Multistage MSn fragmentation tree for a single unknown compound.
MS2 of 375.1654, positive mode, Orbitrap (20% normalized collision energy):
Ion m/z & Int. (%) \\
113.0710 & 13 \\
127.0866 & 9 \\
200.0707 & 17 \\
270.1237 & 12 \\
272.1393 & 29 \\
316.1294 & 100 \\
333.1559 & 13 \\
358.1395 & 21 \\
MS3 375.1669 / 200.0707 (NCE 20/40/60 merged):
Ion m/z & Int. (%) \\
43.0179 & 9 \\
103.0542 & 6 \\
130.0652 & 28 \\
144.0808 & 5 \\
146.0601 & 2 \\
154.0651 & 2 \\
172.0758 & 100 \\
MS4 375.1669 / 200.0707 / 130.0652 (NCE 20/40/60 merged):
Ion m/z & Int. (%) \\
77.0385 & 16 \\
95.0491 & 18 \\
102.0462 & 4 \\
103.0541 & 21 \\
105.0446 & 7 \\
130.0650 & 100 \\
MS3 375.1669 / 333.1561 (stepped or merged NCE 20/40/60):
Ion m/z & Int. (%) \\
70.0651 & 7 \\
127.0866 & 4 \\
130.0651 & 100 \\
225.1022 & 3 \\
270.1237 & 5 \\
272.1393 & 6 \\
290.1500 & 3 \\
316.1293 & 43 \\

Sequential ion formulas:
C18H23N4O5+, minus C6H13N3O3 gives C12H10NO2+, minus C3H2O2 gives C9H8N+
C18H23N4O5+, minus C2H2O gives C16H21N4O4+
ADDUCT	[M+H]+
FORMULA	C18H22N4O5
CLASS	Amino acids, peptides, and analogues
SMILES	N(C(=O)Cn1cc(C(C)=O)c2ccccc21)C(CCCNC(N)=O)C(=O)O
